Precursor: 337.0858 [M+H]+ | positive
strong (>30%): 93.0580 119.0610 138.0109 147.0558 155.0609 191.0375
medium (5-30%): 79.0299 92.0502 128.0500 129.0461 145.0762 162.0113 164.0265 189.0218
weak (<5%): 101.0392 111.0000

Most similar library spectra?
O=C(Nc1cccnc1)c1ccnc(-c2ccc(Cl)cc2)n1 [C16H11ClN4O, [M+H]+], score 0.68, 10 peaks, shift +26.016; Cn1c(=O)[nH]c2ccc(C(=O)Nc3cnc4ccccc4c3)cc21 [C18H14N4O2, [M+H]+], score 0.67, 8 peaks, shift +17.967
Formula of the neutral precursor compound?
C18H13ClN4O
Propose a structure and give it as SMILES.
O=C(c1ccnc(-c2ccc(Cl)cc2)n1)N1CCc2ccncc21
Which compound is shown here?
2-(4-chlorophenyl)-4-{1H,2H,3H-pyrrolo[2,3-c]pyridine-1-carbonyl}pyrimidine
Instrument:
Bruker timsTOF Pro 2
Collision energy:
60 eV
CCS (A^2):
185.5
